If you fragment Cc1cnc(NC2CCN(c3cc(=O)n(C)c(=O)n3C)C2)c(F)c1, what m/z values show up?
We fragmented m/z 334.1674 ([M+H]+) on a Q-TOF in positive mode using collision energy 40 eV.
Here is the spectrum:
strong (>30%): 179.099 [C10H12FN2+]
medium (5-30%): 110.041 [C6H5FN+] 137.051 [C7H6FN2+] 139.068 [C7H8FN2+] 150.072 [C9H9FN+] 151.067 [C8H8FN2+] 159.093 164.075 [C9H9FN2+] 177.083 [C10H10FN2+]
weak (<5%): 112.056 [C6H7FN+] 127.067 [C6H8FN2+] 162.071 [C10H9FN+]
